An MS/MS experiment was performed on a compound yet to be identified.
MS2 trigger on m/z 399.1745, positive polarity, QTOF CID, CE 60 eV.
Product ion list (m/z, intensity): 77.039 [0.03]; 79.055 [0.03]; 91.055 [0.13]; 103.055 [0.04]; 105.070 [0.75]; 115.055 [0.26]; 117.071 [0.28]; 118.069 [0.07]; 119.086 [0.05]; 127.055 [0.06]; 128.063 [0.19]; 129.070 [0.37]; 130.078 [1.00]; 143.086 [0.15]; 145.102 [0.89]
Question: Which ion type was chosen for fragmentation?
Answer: [M+H]+
Question: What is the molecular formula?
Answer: C22H26N2O3S
Question: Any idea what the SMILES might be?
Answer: Cc1cc(C)cc(C2(C(=O)N3CCN(S(C)(=O)=O)c4ccccc4C3)CC2)c1
Question: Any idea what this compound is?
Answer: 4-[1-(3,5-dimethylphenyl)cyclopropanecarbonyl]-1-methanesulfonyl-2,3,4,5-tetrahydro-1H-1,4-benzodiazepine
